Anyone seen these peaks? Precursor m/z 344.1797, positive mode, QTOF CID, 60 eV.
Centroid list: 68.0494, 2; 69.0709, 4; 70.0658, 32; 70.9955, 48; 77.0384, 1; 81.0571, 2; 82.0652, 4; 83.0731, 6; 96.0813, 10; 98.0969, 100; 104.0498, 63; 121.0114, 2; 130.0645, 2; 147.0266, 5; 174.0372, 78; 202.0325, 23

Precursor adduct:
[M+H]+
Formula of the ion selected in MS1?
C19H26N3OS+
Elemental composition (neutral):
C19H25N3OS
How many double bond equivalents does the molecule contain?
9
Does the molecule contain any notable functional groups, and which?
amide; tertiary amine; benzene ring; piperidine; thiazole
Translate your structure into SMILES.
CCN(C(=O)Cc1csc(-c2ccccc2)n1)C1CCN(C)CC1
